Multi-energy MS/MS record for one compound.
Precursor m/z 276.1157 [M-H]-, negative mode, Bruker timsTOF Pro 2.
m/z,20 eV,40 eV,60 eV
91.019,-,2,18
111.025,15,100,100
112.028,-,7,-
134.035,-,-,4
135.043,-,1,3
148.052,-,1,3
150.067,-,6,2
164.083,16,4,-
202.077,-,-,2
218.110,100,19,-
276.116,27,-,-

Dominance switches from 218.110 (C12H13FN3-) to 111.025 (C6H4FO-) across the collision energy range.
FORMULA: C14H16FN3O2
SMILES: CC(C)c1cc(NC(=O)COc2ccc(F)cc2)[nH]n1
NAME: 2-(4-fluorophenoxy)-N-[3-(propan-2-yl)-1H-pyrazol-5-yl]acetamide
